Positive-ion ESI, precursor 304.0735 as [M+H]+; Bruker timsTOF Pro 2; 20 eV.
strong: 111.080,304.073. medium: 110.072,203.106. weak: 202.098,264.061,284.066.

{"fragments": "284.066 C12H12F2N3OS+, 203.106 C11H13N3O+", "formula": "C12H12F3N3OS", "rdbe": "7", "smiles": "Cc1nnc(COc2ccccc2SC(F)(F)F)n1C", "name": "3,4-dimethyl-5-({2-[(trifluoromethyl)sulfanyl]phenoxy}methyl)-4H-1,2,4-triazole"}
